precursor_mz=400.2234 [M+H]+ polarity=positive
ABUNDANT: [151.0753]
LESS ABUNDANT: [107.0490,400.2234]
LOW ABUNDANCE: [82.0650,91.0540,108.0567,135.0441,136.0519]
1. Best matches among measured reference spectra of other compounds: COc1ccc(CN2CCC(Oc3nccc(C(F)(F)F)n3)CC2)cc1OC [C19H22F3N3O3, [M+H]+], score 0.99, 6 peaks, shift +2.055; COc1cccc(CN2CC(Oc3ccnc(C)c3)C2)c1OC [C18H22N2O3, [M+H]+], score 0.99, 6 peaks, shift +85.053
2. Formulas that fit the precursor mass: C22H29N3O4 (+0.8 ppm), C15H26F5N7 (-2.2 ppm), C25H28F3N (-3.2 ppm); 31 CHNOPSFCl formulas within 5 ppm
3. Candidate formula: C22H29N3O4
4. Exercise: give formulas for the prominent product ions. 151.0753 C9H11O2+; 107.0490 C7H7O+
5. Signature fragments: 107.0490 = hydroxybenzyl; 91.0540 = benzyl/tropylium
6. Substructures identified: amide; methoxy; tertiary amine; benzene ring; pyridine; piperidine
7. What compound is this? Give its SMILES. COc1ccc(CN2CCC(NC(=O)c3c(C)cc(C)[nH]c3=O)CC2)cc1OC
8. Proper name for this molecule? EiM08-38956
9. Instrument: Orbitrap ID-X
10. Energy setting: NCE 20/30/60 merged
